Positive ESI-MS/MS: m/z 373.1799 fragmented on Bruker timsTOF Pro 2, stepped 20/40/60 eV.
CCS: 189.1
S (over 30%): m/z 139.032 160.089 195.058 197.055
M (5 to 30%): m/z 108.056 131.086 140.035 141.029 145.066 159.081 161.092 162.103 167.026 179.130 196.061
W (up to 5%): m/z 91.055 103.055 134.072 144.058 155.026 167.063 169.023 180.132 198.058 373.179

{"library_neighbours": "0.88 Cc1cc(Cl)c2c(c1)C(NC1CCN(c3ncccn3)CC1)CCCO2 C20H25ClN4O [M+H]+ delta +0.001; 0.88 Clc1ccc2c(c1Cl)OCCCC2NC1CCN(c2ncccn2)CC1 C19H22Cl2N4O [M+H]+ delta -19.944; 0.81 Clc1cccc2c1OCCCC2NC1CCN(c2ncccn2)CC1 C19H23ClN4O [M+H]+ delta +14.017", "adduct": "[M+H]+", "candidate_formulas": "C12H27Cl2FN8 (+1.7 ppm), C20H25ClN4O (+2.5 ppm), C15H31ClFN2O3P (-5.0 ppm), C15H22F6N4 (-6.0 ppm); 79 CHNOPSFCl formulas within 10 ppm", "formula": "C20H25ClN4O", "diagnostic_ions": "91.055 = benzyl/tropylium", "groups": "secondary amine, benzene ring, piperidine, pyrimidine, aryl chloride", "name": "N-(7-chloro-9-methyl-2,3,4,5-tetrahydro-1-benzoxepin-5-yl)-1-(pyrimidin-2-yl)piperidin-4-amine", "smiles": "Cc1cc(Cl)cc2c1OCCCC2NC1CCN(c2ncccn2)CC1"}
